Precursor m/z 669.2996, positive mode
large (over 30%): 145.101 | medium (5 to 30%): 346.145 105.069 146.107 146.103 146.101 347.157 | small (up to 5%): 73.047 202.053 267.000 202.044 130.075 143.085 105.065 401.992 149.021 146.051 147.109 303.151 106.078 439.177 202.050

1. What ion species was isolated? [2M+Na]+
2. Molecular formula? C17H25NO3S
3. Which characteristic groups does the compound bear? sulfonamide, benzene ring
4. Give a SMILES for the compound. Cc1ccccc1C(NS(=O)(=O)CC1CCOCC1)C1CC1
5. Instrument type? Bruker timsTOF Pro 2
6. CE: 60 eV
7. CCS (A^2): 252.5
